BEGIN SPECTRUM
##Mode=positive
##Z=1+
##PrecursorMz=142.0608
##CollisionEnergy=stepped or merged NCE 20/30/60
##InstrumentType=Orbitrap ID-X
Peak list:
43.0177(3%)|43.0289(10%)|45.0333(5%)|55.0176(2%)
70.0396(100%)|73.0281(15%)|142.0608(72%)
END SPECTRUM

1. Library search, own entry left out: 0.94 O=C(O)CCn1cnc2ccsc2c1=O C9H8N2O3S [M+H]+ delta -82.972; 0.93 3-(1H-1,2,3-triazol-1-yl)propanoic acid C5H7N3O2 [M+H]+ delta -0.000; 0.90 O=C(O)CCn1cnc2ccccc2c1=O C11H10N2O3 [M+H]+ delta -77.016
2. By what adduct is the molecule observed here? [M+H]+
3. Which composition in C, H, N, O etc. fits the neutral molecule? C5H7N3O2
4. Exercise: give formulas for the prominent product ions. 73.0281 C3H5O2+, 70.0396 C2H4N3+, 45.0333 C2H5O+
5. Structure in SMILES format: O=C(O)CCn1cncn1
